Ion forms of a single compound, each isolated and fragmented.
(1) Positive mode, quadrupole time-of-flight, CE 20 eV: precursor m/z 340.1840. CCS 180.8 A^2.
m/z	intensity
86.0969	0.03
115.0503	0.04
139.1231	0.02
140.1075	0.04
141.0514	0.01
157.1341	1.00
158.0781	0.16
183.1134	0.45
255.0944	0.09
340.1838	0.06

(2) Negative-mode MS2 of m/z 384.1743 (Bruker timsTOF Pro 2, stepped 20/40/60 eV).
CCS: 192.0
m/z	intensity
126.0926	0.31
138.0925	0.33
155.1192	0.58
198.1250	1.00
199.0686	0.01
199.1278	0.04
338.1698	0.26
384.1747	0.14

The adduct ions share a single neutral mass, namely 339.1767 from 340.1840 as [M+H]+, 339.1761 from 384.1743 as [M+HCOO]-.
Question: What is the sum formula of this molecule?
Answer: C17H23F2N3O2
Question: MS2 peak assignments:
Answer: from the [M+HCOO]- precursor, 338.1698 C17H22F2N3O2-, 198.1250 C9H16N3O2-, 155.1192 C8H15N2O-, 138.0925 C8H12NO-, 126.0926 C7H12NO-
Question: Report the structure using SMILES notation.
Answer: O=C(CCNC(=O)NCCc1cc(F)cc(F)c1)NC1CCCC1
